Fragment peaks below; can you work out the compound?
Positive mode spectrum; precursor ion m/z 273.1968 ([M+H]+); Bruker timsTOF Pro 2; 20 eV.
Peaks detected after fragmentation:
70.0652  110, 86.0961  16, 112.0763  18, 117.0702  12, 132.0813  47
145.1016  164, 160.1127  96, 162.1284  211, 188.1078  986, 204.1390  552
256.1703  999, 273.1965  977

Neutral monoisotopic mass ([M+H]+): 273.1968 - 1.0073 = 272.1895 Da
Formula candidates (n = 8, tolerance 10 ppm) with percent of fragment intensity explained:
C14H25FN2O2 -1.8 ppm, 4%
C17H24N2O +2.4 ppm, 99%
C7H22F2N8O +3.9 ppm, 68%
C10H21FN8 +8.1 ppm, 18%
C14H28N2OS -10.0 ppm, 4%
Assigned: C17H24N2O; ppm error +2.4; rings + double bonds 7.
Breaking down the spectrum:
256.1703 C17H22NO+, loss of ammonia (H3N)
204.1390 C13H18NO+, loss of C4H7N
188.1078 C12H14NO+, loss of C5H11N
162.1284 C11H16N+, loss of C6H9NO
160.1127 C11H14N+, loss of C6H11NO
145.1016 C11H13+, loss of C6H12N2O
70.0652 C4H8N+, loss of C13H17NO
Which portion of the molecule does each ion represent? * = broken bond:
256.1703 *C1(CC(=O)N2CCc3ccccc3C2CC)CCC1
204.1390 *CC(=O)N1CCc2ccccc2C1CC
188.1078 *C(=O)N1CCc2ccccc2C1CC
162.1284 *N1CCc2ccccc2C1CC
The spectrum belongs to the C17H24N2O compound C1CN(C(=O)CC2(N)CCC2)C(CC)c2ccccc21.
